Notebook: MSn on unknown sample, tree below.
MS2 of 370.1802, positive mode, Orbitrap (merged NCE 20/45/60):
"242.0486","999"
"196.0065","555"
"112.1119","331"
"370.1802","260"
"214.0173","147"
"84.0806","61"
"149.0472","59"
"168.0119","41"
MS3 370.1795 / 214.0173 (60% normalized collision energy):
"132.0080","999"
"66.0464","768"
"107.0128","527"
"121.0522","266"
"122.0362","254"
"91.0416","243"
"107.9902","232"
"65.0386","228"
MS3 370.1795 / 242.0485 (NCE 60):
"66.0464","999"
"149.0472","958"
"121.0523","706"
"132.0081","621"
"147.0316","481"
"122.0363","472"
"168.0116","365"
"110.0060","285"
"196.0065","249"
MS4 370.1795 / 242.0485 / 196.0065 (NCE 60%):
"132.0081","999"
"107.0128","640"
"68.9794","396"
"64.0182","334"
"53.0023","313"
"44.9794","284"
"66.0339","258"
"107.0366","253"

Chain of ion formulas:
C17H28N3O4S+, minus C9H20N2 gives C8H8NO4S+
C17H28N3O4S+, minus C7H16N2 gives C10H12NO4S+, minus C2H6O gives C8H6NO3S+
{"adduct": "[M+H]+", "formula": "C17H27N3O4S", "smiles": "CCN1CCCC1CNC(=O)c1cc(S(=O)(=O)CC)c(N)cc1OC", "name": "amisulpride"}
